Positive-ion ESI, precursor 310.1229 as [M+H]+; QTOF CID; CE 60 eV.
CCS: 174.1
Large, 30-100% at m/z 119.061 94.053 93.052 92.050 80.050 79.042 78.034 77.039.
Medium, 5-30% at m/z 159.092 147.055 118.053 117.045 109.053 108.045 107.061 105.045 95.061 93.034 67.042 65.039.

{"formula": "C14H19N3O3S", "smiles": "CC(C)c1nc(COc2cccc(N=S(C)(C)=O)c2)no1", "name": "dimethyl[(3-{[5-(propan-2-yl)-1,2,4-oxadiazol-3-yl]methoxy}phenyl)imino]-lambda6-sulfanone"}
